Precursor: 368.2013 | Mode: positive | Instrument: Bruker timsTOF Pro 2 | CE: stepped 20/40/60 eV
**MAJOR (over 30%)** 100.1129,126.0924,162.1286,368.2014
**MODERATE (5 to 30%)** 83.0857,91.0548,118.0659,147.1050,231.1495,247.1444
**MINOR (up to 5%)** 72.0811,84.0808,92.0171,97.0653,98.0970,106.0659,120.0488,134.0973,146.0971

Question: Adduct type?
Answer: [M+H]+
Question: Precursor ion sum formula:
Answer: C18H30N3O3S+
Question: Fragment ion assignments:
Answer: 126.0924 C7H12NO+; 118.0659 C8H8N+; 100.1129 C6H14N+
Question: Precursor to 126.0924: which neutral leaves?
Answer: C11H18N2O2S
Question: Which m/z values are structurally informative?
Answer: 91.0548 = benzyl/tropylium, 84.0808 = tetrahydropyridinium (piperidine type)
Question: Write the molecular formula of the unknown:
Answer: C18H29N3O3S
Question: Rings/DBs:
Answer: 6
Question: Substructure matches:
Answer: sulfonamide; urea; benzene ring; piperidine
Question: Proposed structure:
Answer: CCN(CC)S(=O)(=O)c1ccc(CNC(=O)N2CCC(C)CC2)cc1
